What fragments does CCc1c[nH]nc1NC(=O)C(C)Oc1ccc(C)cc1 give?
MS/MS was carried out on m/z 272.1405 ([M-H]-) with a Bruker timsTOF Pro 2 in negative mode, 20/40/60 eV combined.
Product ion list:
strong (>30%): 107.051 164.083 200.119 272.141
medium (5-30%): 106.043 110.073 136.052
weak (<5%): 105.034
